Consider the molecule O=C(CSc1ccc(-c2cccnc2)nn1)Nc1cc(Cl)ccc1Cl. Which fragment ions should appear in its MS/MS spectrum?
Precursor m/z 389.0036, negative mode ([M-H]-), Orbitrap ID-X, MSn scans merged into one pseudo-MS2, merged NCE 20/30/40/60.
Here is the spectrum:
50.003 14
56.980 52 C2HS-
68.980 8
102.035 9
159.972 8
168.056 10
171.067 62
172.023 20
176.934 87
188.028 71 C9H6N3S-
188.934 9
202.043 11
216.928 56 C8H3Cl2OS-
228.024 100 C11H6N3OS-
315.020 13
389.003 10 C17H11Cl2N4OS-
